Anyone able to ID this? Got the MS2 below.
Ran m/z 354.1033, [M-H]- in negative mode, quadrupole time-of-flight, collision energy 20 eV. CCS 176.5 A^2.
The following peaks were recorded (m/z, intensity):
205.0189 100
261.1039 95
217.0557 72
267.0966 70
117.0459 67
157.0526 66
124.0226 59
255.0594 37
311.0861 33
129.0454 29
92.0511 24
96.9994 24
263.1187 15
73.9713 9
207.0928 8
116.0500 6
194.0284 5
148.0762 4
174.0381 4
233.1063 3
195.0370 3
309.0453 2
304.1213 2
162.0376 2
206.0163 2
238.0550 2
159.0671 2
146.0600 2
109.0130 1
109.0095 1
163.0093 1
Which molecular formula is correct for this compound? C17H17N5O2S
Compound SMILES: CC(C(=O)Nc1ccccc1)S(=O)Cc1nnnn1-c1ccccc1
